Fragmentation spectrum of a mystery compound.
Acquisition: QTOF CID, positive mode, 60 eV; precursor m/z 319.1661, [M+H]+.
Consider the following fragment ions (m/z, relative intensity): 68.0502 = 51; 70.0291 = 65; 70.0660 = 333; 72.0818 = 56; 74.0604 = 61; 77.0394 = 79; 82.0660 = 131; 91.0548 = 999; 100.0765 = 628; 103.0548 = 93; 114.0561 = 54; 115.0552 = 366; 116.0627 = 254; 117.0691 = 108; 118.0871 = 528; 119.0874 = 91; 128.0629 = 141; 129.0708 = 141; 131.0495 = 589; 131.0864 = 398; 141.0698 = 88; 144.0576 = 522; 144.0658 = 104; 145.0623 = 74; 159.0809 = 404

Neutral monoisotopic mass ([M+H]+): 319.1661 - 1.0073 = 318.1588 Da
For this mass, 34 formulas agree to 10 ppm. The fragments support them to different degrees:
C17H22N2O4 +2.7 ppm, 97%
C15H19FN6O -5.1 ppm, 86%
C10H19FN8O3 +7.6 ppm, 81%
C12H20F2N6O2 -8.7 ppm, 80%
The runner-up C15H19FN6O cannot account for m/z 118.0871, which C17H22N2O4 explains as C5H12NO2+.
C17H22N2O4 was retained as the molecular formula: +2.7 ppm, RDBE 8, best fragment agreement.
Taking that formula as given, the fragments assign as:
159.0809 C11H11O+, loss of C6H12N2O3
144.0576 C10H8O+, loss of C7H15N2O3
131.0864 C10H11+, loss of C7H12N2O4
131.0495 C9H7O+, loss of C8H16N2O3
118.0871 C5H12NO2+, loss of C12H11NO2
115.0552 C9H7+, loss of C8H16N2O4
100.0765 C5H10NO+, loss of C12H13NO3; methylene-morpholinium
91.0548 C7H7+, loss of C10H16N2O4
70.0660 C4H8N+, loss of C13H15NO4
Give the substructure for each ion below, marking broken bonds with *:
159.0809 *CCc1c(C)oc2ccccc12
144.0576 *Cc1c(C)oc2ccccc12
131.0495 *c1c(C)oc2ccccc12
118.0871 *N1CCOCC1CO
Note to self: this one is Cc1oc2ccccc2c1CCNC(=O)N1CCOCC1CO, C17H22N2O4.
